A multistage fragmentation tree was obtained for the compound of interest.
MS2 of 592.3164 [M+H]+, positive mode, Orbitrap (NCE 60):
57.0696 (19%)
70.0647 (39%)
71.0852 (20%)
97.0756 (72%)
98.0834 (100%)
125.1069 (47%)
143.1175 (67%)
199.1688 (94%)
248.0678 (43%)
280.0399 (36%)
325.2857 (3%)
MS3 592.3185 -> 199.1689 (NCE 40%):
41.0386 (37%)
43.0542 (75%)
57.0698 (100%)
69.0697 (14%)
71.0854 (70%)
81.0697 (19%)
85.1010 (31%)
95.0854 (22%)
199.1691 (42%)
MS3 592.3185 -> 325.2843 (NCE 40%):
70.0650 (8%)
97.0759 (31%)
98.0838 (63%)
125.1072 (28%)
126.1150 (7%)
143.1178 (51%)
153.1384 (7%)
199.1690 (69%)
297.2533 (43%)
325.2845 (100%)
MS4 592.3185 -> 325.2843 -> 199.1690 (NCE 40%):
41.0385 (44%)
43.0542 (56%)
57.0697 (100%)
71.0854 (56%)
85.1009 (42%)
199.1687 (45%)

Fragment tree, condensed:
C32H45F3N3O2S+ -(C20H22F3N3S)-> C12H23O2+
C32H45F3N3O2S+ -(C13H8F3NS)-> C19H37N2O2+ -(C7H14N2)-> C12H23O2+
Based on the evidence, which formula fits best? C32H44F3N3O2S
Any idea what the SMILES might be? CCCCCCCCCC(=O)OCCN1CCN(CCCN2c3ccccc3Sc3ccc(C(F)(F)F)cc32)CC1
Substance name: Fluphenazine decanoate
